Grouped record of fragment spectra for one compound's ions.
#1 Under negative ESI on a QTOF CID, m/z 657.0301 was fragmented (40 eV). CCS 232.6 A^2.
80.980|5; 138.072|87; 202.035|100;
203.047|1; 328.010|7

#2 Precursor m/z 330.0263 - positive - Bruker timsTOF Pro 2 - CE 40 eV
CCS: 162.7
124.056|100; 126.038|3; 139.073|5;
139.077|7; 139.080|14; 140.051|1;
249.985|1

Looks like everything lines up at 329.0187 from 657.0301 as [2M-H]-, 329.0190 from 330.0263 as [M+H]+ neutral.
- Best-fit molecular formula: C13H12FNO4S2
- Assign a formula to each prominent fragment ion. from the [M+H]+ precursor, 139.080 C8H10FN+, 124.056 C7H7FN+
- Structure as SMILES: CCN(c1cccc(F)c1)S(=O)(=O)c1cc(C(=O)O)cs1
